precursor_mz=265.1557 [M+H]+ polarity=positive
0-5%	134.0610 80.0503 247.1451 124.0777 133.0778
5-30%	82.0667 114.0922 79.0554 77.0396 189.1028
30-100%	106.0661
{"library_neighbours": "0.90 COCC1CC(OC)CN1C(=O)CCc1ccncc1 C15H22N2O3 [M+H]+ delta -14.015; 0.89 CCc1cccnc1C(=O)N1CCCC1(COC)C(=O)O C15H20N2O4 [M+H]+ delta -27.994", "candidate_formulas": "C14H20N2O3 (+3.9 ppm), C14H20F4 (-6.4 ppm), C9H21ClN6O (+7.1 ppm); 13 CHNOPSFCl formulas within 10 ppm", "formula": "C14H20N2O3", "smiles": "CCc1ccnc(C(=O)N2CC(OC)CC2CO)c1", "instrument": "Bruker timsTOF Pro 2", "collision_energy": "40 eV"}
